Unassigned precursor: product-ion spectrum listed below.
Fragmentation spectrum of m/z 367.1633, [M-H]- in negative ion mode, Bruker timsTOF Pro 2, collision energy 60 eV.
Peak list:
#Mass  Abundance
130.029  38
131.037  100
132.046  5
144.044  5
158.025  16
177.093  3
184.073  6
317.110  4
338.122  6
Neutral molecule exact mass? 368.1712. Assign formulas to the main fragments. 338.122 C17H17F3N2O2-; 317.110 C17H15F2N2O2-; 158.025 C9H4NO2-; 144.044 C9H6NO-; 131.037 C8H5NO-; 130.029 C8H4NO-. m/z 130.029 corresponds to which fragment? C8H4NO-. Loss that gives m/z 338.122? C2H5. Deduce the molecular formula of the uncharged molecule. C19H23F3N2O2. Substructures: amide, benzene ring, indole, piperidine, trifluoromethyl. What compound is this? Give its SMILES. C1CN(C(=O)c2cc3ccc(OCC)cc3[nH]2)CC(C)(C)C1C(F)(F)F.
